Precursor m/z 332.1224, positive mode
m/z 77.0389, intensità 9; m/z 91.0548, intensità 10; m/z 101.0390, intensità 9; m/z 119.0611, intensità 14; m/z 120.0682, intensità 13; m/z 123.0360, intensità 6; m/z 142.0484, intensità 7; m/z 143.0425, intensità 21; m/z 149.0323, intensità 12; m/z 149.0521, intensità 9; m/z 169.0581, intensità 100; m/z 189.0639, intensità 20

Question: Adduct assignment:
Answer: [M+H]+
Question: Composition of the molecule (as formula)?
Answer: C14H16F3N3O3
Question: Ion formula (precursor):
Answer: C14H17F3N3O3+
Question: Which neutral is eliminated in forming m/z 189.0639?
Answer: C6H9NO3
Question: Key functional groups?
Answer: ester; amide; methoxy; pyrazole; trifluoromethyl
Question: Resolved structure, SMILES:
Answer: COC(=O)C1(NC(=O)C2CCc3[nH]nc(C(F)(F)F)c3C2)CC1
Question: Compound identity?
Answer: methyl 1-[3-(trifluoromethyl)-4,5,6,7-tetrahydro-1H-indazole-5-amido]cyclopropane-1-carboxylate
Question: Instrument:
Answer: Bruker timsTOF Pro 2
Question: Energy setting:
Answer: 60 eV
Question: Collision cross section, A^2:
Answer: 165.5
